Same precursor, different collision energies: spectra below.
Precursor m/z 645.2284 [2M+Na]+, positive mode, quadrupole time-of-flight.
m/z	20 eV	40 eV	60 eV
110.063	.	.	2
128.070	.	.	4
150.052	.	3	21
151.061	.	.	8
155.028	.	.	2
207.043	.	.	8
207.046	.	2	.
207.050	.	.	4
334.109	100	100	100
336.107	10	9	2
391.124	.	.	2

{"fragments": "334.109 C15H21NNaO4S+, 150.052 C6H9NNaO2+", "formula": "C15H21NO4S", "smiles": "Cc1cc(C)c(S(=O)(=O)N(CCC(=O)O)C2CC2)c(C)c1"}
